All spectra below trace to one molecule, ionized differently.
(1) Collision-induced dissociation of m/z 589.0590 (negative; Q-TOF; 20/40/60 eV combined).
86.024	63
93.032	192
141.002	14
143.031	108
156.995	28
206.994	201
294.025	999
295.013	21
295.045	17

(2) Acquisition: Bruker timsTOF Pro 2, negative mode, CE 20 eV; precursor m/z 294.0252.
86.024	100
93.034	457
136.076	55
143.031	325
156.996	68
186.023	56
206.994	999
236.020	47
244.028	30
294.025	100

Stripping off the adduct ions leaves 295.0331 from 589.0590 as [2M-H]-; 295.0325 from 294.0252 as [M-H]-.
1. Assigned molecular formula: C10H11F2NO5S
2. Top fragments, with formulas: from the [2M-H]- precursor, 294.025 C10H10F2NO5S-; 143.031 C7H5F2O-; 86.024 C3H4NO2-
3. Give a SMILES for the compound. CN(CC(=O)O)S(=O)(=O)c1ccccc1OC(F)F
